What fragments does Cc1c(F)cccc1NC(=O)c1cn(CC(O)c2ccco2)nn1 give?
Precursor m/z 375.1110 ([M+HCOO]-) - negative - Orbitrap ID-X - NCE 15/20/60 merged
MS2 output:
> 30 %: 176.0351,44.9979,301.0991,329.1050 [C16H14FN4O3-],65.9983,124.0568 [C7H7FN-]
5–30 %: 205.0781,219.0687 [C10H8FN4O-],148.0569,150.0558
≤ 5 %: 80.0141,52.0191
